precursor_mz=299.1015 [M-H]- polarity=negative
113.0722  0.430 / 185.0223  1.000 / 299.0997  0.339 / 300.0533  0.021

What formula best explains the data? C14H15F3N2O2. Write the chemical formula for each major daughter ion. 185.0223 C9H4F3O-; 113.0722 C5H9N2O-. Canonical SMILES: NC(=O)C1CCN(C(=O)Cc2cccc(C(F)(F)F)c2)C1. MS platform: Bruker timsTOF Pro 2. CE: 20 eV. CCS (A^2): 166.5.
